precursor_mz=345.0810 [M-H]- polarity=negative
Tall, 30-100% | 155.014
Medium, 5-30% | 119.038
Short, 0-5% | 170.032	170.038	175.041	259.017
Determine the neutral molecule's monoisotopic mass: 346.0884
What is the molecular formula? C18H16ClFN2O2
Give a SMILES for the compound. COc1ccc(N(C)C(=O)Cc2c[nH]c3cc(F)ccc23)cc1Cl
Which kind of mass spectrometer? Bruker timsTOF Pro 2
CE: 40 eV
Collision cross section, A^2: 194.8
